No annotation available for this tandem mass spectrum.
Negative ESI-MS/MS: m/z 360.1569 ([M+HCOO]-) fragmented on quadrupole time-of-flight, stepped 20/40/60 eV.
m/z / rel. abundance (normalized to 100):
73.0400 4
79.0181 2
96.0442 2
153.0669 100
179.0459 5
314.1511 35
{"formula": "C17H21N3O3", "smiles": "CCc1ccc(CNC(=O)NCC(=O)NCc2ccco2)cc1", "name": "2-({[(4-ethylphenyl)methyl]carbamoyl}amino)-N-[(furan-2-yl)methyl]acetamide"}
